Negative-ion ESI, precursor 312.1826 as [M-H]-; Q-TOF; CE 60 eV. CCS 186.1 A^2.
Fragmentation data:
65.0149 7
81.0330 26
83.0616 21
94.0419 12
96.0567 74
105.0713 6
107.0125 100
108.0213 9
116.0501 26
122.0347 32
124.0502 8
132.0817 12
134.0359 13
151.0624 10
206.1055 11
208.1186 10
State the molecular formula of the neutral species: C17H23N5O. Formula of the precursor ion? C17H22N5O-. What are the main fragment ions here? 122.0347 C5H4N3O-; 116.0501 C8H6N-; 107.0125 C4HN3O-; 96.0567 C4H6N3-; 81.0330 C5H5O-. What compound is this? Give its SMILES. Cc1ccccc1CN1CCN(C(=O)Nc2ccnn2C)CC1. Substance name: N-(1-methyl-1H-pyrazol-5-yl)-4-[(2-methylphenyl)methyl]piperazine-1-carboxamide.
